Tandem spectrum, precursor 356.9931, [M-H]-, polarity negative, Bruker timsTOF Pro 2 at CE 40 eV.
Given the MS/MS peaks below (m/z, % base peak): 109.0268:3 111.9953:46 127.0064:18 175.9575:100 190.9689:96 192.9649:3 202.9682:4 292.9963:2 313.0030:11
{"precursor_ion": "C11H9ClF3N2O4S-", "neutral_losses": "CO2 (carbon dioxide) to 313.0030", "formula": "C11H10ClF3N2O4S", "groups": "carboxylic acid; sulfonamide; pyridine; pyrrolidine; trifluoromethyl; aryl chloride", "smiles": "O=C(O)C1CN(S(=O)(=O)c2cncc(Cl)c2)CC1C(F)(F)F"}
